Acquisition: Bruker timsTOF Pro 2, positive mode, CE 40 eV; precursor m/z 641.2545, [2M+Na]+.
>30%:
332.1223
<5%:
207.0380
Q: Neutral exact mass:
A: 309.1325
Q: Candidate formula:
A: C14H19N3O5
Q: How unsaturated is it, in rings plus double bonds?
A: 7
Q: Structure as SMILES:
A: CCC1(C(=O)O)CCN(C(=O)c2cn(C)c(=O)n(C)c2=O)C1
